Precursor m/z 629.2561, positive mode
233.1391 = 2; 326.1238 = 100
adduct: [2M+Na]+
neutral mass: 303.1331
formula: C14H17N5O3
precursor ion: C28H34N10NaO6+
rdbe: 9
groups: amide; methoxy; piperidine
smiles: COc1cnc(-c2noc(C(=O)N3CCC(C)CC3)n2)cn1
instrument: Bruker timsTOF Pro 2
collision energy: stepped 20/40/60 eV
ccs: 248.9
